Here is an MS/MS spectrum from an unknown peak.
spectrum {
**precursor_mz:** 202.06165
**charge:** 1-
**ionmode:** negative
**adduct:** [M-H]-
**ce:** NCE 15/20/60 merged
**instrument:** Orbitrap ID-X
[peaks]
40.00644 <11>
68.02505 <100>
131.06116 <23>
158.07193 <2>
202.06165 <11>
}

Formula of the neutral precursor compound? C10H9N3O2. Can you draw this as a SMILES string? O=C(O)c1ccccc1Cn1cncn1.
